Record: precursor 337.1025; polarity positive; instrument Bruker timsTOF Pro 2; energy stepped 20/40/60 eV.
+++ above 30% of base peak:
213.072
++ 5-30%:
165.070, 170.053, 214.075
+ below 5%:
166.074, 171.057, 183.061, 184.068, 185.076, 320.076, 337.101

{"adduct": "[M+H]+", "formula": "C16H17FN2O3S", "smiles": "O=S(N)(=O)CCNC(=O)c1ccc(-c2ccc(C)cc2)cc1F"}
